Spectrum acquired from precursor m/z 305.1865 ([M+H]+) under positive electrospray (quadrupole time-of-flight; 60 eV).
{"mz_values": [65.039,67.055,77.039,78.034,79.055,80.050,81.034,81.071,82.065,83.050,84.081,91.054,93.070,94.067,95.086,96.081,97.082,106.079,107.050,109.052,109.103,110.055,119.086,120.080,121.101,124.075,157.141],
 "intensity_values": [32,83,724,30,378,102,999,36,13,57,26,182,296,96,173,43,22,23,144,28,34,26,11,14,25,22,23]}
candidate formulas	C17H24N2O3 (+1.7 ppm), C15H29O4P (-3.7 ppm), C11H25N6O2P (+5.1 ppm); 15 CHNOPSFCl formulas within 10 ppm
formula	C17H24N2O3
smiles	c1coc(C2CC2NC(=O)NC2CCOCC23CCCC3)c1
name	rac-3-[(1R,2R)-2-(furan-2-yl)cyclopropyl]-1-{7-oxaspiro[4.5]decan-10-yl}urea
